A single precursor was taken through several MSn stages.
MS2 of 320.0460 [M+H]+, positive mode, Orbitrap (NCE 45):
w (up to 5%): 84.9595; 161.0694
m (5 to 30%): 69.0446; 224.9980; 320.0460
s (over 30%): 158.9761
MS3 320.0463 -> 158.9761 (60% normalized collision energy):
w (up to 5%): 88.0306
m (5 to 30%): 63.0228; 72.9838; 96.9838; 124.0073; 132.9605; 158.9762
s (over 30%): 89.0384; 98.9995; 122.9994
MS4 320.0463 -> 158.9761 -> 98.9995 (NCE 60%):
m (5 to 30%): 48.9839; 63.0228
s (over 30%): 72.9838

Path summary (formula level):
C14H12Cl2N5+ -(C7H7N5)-> C7H5Cl2+ -(C2HCl)-> C5H4Cl+
Molecular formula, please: C14H11Cl2N5. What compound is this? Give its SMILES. Clc1ccc(CNc2cc(-n3ccnc3)ncn2)c(Cl)c1. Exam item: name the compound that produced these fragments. N-[(2,4-dichlorophenyl)methyl]-6-(1H-imidazol-1-yl)pyrimidin-4-amine.
